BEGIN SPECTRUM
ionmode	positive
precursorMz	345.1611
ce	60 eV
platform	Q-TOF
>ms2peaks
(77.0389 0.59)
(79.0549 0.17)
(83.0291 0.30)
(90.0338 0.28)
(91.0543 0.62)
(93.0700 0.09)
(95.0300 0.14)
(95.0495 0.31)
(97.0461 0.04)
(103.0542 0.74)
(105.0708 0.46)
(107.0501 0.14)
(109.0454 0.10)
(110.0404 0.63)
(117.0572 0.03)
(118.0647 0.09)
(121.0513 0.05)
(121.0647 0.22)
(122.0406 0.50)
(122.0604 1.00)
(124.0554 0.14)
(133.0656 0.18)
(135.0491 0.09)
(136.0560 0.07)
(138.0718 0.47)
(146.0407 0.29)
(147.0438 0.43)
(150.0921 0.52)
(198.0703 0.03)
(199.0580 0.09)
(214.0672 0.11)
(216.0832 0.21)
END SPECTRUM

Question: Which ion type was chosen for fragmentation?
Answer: [M+H]+
Question: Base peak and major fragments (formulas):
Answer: 147.0438 C9H7O2+; 138.0718 C8H9FN+; 122.0604 C7H8NO+; 122.0406 C7H5FN+; 110.0404 C6H5FN+; 103.0542 C8H7+; 91.0543 C7H7+; 77.0389 C6H5+
Question: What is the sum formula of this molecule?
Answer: C19H21FN2O3
Question: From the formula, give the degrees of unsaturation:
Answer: 10
Question: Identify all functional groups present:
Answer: amide, benzene ring, aryl fluoride
Question: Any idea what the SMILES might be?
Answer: CCOc1ccccc1C(CC(=O)Nc1ccccc1F)NC(C)=O
